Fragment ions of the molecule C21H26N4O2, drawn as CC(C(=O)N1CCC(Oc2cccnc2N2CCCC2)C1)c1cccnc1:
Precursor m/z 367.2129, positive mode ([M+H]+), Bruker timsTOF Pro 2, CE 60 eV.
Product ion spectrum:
- +++ 30-100%: 123.056	165.103	163.087	106.065
- ++ 5-30%: 82.029	134.060	111.056	70.065	135.057	94.029	203.120	121.040	78.034
- + 0-5%: 108.081	77.039	79.055	93.058	96.081	148.065	109.053
CCS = 180.1
